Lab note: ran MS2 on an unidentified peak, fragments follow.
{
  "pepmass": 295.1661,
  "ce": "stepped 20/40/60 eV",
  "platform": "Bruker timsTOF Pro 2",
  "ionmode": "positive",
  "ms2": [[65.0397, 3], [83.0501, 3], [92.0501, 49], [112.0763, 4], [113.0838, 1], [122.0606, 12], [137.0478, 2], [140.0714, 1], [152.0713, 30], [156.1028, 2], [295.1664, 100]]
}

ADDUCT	[M+H]+
FORMULA	C15H22N2O4
GROUPS	methoxy, tertiary amine, pyridine, morpholine
NAME	6-[(3,4-dimethoxypyridin-2-yl)methyl]-2,9-dioxa-6-azaspiro[4.5]decane
SMILES	COc1ccnc(CN2CCOCC23CCOC3)c1OC
